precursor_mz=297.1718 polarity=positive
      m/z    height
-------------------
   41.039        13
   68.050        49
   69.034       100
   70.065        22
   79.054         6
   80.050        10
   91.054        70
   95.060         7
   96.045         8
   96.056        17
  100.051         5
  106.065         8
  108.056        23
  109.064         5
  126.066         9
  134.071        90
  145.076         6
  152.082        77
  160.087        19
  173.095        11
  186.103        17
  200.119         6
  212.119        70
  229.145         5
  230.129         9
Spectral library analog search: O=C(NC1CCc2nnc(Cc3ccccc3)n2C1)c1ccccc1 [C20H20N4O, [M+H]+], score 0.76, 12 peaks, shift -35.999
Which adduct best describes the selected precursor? [M+H]+
Neutral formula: C17H20N4O
Characteristic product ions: 91.054 = benzyl/tropylium
Elucidated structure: O=C(NC1CCc2nnc(Cc3ccccc3)n2C1)C1CC1
MS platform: Orbitrap ID-X
CE: NCE 60
